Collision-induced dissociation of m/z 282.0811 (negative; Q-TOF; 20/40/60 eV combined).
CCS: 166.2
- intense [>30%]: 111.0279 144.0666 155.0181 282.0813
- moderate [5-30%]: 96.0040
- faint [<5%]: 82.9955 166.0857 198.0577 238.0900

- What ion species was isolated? [M-H]-
- Formulas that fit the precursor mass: C13H17NO4S (+1.9 ppm), C9H16F2N3O3P (-4.8 ppm), C11H20ClFNO2P (-7.2 ppm), C10H21NO4S2 (-10.0 ppm); 27 CHNOPSFCl formulas within 10 ppm
- What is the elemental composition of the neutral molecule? C13H17NO4S
- Structure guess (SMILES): CC(C(=O)N1CCOC(CC(=O)O)C1)c1cccs1
